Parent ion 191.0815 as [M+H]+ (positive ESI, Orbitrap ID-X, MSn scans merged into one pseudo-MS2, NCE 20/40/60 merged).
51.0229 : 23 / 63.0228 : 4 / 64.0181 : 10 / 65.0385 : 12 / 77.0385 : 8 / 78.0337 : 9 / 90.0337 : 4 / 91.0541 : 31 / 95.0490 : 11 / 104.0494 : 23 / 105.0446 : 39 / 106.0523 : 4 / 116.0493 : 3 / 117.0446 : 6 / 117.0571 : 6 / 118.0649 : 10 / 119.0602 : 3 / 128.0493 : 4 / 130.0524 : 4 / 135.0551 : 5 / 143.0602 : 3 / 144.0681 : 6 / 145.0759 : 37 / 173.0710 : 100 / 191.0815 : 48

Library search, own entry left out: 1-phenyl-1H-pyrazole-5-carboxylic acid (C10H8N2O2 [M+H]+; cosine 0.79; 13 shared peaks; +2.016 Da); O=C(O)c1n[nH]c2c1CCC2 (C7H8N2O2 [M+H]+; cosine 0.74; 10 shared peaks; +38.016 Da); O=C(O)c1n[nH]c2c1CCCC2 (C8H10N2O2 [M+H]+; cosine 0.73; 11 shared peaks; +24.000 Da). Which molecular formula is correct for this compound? C10H10N2O2. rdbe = 7. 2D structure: Cc1cc(C)n2ccc(C(=O)O)c2n1.
